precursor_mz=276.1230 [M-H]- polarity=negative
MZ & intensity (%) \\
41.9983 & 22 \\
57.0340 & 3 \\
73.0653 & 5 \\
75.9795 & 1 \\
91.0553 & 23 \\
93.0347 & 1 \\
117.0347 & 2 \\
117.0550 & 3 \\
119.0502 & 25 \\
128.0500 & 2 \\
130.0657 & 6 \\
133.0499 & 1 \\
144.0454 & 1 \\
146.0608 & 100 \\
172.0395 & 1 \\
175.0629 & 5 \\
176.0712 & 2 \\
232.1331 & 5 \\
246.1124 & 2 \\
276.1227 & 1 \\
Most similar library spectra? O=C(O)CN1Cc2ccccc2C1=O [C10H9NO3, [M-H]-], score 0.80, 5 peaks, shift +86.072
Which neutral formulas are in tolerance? C9H20N5O3P (-0.4 ppm), C15H19NO4 (-4.1 ppm), C13H18F3NO2 (+4.7 ppm); 9 CHNOPSFCl formulas within 5 ppm
Deduce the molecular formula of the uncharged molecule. C15H19NO4
Structure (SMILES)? C(=O)(O)C1c2ccccc2CCN1C(=O)OC(C)(C)C
Which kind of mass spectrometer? Orbitrap ID-X, MSn scans merged into one pseudo-MS2
Which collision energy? NCE 15/20/40/60 merged
